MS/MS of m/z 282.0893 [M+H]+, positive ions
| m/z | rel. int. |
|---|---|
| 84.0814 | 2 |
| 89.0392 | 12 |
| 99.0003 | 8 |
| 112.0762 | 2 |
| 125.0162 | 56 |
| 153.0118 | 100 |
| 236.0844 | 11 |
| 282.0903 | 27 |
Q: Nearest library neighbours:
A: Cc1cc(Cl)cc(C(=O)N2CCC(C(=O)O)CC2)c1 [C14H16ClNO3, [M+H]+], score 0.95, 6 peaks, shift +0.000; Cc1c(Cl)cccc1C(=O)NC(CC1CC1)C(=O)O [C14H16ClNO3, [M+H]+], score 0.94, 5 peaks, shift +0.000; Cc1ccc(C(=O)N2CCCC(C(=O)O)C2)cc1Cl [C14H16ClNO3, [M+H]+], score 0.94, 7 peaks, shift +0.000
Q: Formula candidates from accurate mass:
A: C14H16ClNO3 (+0.5 ppm), C9H16ClF4NO2 (+5.2 ppm), C8H16F4NO3P (+5.8 ppm), C13H13F2N3S (+7.8 ppm); 32 CHNOPSFCl formulas within 10 ppm
Q: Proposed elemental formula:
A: C14H16ClNO3
Q: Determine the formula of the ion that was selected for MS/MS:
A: C14H17ClNO3+
Q: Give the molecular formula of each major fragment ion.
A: 236.0844 C13H15ClNO+; 153.0118 C8H6ClO+; 125.0162 C7H6Cl+; 89.0392 C7H5+
Q: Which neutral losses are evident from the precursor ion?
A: CH2O2 (formic acid (or H2O + CO)) to 236.0844
Q: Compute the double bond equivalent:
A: 7
Q: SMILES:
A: Cc1ccc(C(=O)N2CCC(C)(C(=O)O)C2)cc1Cl
Q: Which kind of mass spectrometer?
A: Bruker timsTOF Pro 2
Q: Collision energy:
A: stepped 20/40/60 eV
Q: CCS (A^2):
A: 163.5
